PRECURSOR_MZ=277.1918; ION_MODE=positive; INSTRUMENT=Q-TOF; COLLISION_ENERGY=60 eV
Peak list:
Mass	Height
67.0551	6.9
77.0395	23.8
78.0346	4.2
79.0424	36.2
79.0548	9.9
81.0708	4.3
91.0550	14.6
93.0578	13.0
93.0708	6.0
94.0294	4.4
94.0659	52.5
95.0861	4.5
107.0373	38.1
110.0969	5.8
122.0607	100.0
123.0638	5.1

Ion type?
[M+H]+
Determine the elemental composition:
C16H24N2O2
Structural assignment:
CCc1[nH]ccc1C(=O)N1CCC2(CCOCC2)C1C
